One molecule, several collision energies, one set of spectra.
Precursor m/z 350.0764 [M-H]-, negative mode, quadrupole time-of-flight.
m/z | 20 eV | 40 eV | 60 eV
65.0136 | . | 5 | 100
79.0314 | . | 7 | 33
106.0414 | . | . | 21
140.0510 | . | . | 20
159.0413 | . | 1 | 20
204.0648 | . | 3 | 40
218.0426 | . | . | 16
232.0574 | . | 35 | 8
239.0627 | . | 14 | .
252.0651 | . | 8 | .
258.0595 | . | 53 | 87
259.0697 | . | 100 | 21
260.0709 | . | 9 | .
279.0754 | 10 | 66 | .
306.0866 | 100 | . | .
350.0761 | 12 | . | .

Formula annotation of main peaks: 306.0866 C15H11F3N3O-, 159.0413 C8H6F3-, 140.0510 C10H6N-, 106.0414 C5H4N3-. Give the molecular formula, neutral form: C16H12F3N3O3. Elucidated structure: O=C(O)c1cnc(C(=O)N2CCc3cc(C(F)(F)F)ccc3C2)cn1.
